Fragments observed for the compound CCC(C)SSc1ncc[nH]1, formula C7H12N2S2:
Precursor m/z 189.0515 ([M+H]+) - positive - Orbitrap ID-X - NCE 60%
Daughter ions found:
S (>30%)	99.0008, 100.0086
M (5-30%)	46.9948, 61.0104, 62.0182, 71.9899, 101.0164, 132.9885
W (<5%)	44.9792, 131.9807
